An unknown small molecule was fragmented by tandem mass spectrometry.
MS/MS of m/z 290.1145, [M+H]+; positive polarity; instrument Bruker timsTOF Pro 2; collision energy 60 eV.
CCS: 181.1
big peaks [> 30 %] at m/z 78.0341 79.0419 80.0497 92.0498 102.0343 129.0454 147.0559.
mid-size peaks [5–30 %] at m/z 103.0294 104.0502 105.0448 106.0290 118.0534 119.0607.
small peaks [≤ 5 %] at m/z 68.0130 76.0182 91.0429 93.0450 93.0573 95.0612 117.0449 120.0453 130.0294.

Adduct [M+H]+ -> M = 290.1145 - 1.0073 = 289.1072 Da
formula_candidates=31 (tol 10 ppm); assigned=C14H15N3O4; error=+3.3 ppm; rdbe=9
Main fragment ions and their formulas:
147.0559 C8H7N2O+, loss of C6H9NO3
129.0454 C8H5N2+, loss of C6H11NO4
80.0497 C5H6N+, loss of C9H10N2O4
79.0419 C5H5N+, loss of C9H11N2O4
78.0341 C5H4N+, loss of C9H12N2O4
The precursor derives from 3-methyl-2-{[5-(pyridin-3-yl)-1,2-oxazol-3-yl]formamido}butanoic acid (C14H15N3O4), SMILES CC(C)C(NC(=O)c1cc(-c2cccnc2)on1)C(=O)O.
